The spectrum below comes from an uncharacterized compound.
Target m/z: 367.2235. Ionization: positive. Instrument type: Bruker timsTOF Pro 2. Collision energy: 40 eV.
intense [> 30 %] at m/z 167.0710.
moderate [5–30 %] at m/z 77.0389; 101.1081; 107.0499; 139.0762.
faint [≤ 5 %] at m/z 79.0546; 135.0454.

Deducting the [M+H]+ adduct from the precursor gives 367.2235 - 1.0073 = 366.2162 Da.
Taking C19H30N2O5 from the 39 candidates at 10 ppm (+2.1 ppm error, RDBE 6).
Peak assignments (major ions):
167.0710 C9H11O3+, loss of C10H20N2O2
139.0762 C8H11O2+, loss of C11H20N2O3
107.0499 C7H7O+, loss of C12H24N2O4
101.1081 C5H13N2+, loss of C14H18O5
79.0546 C6H7+, loss of C13H24N2O5
77.0389 C6H5+, loss of C13H26N2O5
Record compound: tert-butyl 4-{1-[5-(methoxycarbonyl)-4-methylfuran-2-yl]ethyl}-2-methylpiperazine-1-carboxylate [C19H30N2O5] COC(=O)c1oc(C(C)N2CCN(C(=O)OC(C)(C)C)C(C)C2)cc1C
